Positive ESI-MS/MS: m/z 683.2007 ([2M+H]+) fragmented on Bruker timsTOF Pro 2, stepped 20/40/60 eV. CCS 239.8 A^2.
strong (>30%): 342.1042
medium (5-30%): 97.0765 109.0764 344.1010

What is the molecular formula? C15H20ClN3O2S
Annotated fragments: 109.0764 C6H9N2+, 97.0765 C5H9N2+
2D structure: C(NCc1c(C)n[nH]c1C)c1cc(Cl)cc(S(=O)(=O)CC)c1
